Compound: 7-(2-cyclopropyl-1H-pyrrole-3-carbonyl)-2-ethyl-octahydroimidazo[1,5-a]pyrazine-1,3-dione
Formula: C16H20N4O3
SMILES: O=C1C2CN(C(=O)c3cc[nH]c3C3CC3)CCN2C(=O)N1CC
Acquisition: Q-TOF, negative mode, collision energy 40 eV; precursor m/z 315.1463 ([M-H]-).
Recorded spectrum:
139.052 999 C6H7N2O2-
106.067 452 C7H8N-
127.052 404 C5H7N2O2-
145.077 128 C9H9N2-
131.062 97 C8H7N2-
175.088 43 C10H11N2O-
CCS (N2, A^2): 178.2
